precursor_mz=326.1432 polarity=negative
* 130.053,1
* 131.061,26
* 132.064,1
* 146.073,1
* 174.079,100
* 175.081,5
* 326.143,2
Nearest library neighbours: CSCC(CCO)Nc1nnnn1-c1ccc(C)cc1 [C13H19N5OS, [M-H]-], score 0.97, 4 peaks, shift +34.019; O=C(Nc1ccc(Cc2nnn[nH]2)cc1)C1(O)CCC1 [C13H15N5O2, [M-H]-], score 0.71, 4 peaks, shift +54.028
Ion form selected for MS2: [M-H]-
How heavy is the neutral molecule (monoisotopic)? 327.1495
Which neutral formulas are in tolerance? C9H25N7O2S2 (-2.0 ppm), C17H18FN5O (+2.9 ppm), C12H24F2N3O3P (-5.7 ppm), C12H18F5N5 (+6.8 ppm); 34 CHNOPSFCl formulas within 10 ppm
Which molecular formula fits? C17H18FN5O
Major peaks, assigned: 174.079 C8H8N5-
Q: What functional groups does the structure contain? methoxy; benzene ring; aryl fluoride
Elucidated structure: COC(CNc1nnnn1-c1ccc(C)cc1)c1ccc(F)cc1
State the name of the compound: N-[2-(4-fluorophenyl)-2-methoxyethyl]-1-(4-methylphenyl)-1H-1,2,3,4-tetrazol-5-amine
Instrument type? Bruker timsTOF Pro 2
Energy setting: stepped 20/40/60 eV
Collision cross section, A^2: 179.7
